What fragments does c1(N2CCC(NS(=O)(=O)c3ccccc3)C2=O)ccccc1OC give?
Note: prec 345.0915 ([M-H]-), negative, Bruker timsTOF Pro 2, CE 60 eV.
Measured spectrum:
mz	I(rel)	annotation
63.963	0.048	O2S-
64.971	0.039	HO2S-
77.040	0.158	C6H5-
77.976	0.033
92.050	0.141	C6H6N-
93.032	0.052
107.036	0.035
116.051	0.074	C8H6N-
118.064	0.072
120.999	0.062	C6H3NS-
141.001	1.000	C6H5O2S-
182.028	0.241	C8H8NO2S-
